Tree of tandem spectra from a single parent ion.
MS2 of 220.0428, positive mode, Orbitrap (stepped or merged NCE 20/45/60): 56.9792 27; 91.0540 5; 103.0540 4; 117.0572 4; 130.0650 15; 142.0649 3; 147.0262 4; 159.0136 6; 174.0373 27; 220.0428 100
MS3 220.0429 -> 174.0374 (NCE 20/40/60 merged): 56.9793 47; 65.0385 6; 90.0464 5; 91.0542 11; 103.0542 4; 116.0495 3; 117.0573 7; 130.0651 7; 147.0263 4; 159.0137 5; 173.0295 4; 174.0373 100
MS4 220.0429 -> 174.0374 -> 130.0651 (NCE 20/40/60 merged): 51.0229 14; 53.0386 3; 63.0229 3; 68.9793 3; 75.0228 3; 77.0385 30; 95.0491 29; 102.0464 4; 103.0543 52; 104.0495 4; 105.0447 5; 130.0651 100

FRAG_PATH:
C11H10NO2S+ -(CH2O2)-> C10H8NS+ -(CS)-> C9H8N+
Q: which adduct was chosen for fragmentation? [M+H]+. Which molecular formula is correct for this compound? C11H9NO2S. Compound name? 2-(4-methylphenyl)-1,3-thiazole-4-carboxylic Acid. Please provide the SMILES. Cc1ccc(-c2nc(C(=O)O)cs2)cc1.
